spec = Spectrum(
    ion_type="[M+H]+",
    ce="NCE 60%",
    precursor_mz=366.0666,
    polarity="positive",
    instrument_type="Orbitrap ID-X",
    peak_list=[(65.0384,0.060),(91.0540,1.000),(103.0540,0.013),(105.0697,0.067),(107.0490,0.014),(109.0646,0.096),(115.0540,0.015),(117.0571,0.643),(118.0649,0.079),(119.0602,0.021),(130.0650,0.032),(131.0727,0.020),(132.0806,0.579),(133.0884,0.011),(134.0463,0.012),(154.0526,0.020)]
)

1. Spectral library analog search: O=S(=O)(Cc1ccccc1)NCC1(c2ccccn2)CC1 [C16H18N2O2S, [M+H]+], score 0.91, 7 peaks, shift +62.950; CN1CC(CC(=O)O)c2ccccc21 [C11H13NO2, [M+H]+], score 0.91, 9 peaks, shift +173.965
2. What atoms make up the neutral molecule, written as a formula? C16H16ClN3O3S
3. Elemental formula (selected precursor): C16H17ClN3O3S+
4. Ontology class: Benzenoids > Benzene and substituted derivatives > Benzenesulfonamides
5. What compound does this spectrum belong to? Indapamide
6. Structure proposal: CC1Cc2ccccc2N1NC(=O)c1ccc(Cl)c(S(N)(=O)=O)c1
